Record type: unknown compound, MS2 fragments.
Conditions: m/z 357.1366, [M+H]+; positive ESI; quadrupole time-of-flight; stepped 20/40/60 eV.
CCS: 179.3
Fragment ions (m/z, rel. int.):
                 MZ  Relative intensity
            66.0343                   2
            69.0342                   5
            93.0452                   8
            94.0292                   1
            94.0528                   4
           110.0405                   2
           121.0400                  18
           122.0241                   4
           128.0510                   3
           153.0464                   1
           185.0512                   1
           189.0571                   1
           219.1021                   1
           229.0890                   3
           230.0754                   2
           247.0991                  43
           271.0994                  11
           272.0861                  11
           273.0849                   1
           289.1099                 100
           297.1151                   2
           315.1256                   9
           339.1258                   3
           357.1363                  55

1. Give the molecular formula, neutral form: C18H17FN4O3
2. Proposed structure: CC(=O)Nc1cc(NC(=O)c2ccnc(NC(=O)C3CC3)c2)ccc1F
